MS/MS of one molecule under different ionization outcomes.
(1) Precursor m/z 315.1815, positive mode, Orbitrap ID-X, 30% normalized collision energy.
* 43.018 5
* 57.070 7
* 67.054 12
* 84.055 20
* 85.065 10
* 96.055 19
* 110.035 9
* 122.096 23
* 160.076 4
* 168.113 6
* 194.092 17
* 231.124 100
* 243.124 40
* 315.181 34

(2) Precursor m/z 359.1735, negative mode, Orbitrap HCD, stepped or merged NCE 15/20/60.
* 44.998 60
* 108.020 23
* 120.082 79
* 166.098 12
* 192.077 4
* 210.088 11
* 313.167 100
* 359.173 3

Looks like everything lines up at 314.1742 from 315.1815 as [M+H]+, 314.1753 from 359.1735 as [M+HCOO]- neutral.
{"formula": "C17H22N4O2", "fragments": "from the [M+H]+ precursor, 243.124 C13H15N4O+; 231.124 C12H15N4O+; 122.096 C8H12N+; 96.055 C4H6N3+; 84.055 C3H6N3+", "smiles": "O=C(Nc1ccc(C)c(C)c1)Nc1cnn(C2CCOCC2)c1"}
